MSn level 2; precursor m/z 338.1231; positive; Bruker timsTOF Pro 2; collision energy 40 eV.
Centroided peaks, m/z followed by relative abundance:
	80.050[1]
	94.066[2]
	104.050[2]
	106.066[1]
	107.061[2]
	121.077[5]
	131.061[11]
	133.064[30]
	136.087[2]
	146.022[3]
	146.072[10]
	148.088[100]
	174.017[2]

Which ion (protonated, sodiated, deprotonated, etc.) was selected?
[M+H]+
Formula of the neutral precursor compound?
C15H14F3N5O
Write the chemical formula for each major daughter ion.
146.072 C8H8N3+; 146.022 C6H3F3N+
Molecular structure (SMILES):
Nc1ccc(C2CCCN2C(=O)c2ccc(C(F)(F)F)cn2)nn1
